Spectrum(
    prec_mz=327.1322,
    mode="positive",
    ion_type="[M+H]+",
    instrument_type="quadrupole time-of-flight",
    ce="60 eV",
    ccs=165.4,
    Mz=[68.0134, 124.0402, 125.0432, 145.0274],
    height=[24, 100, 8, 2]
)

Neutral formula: C16H17F3N2O2. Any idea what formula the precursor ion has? C16H18F3N2O2+. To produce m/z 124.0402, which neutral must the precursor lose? C10H12F3N. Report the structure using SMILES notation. CCc1ocnc1C(=O)N(c1cccc(C(F)(F)F)c1)C(C)C.
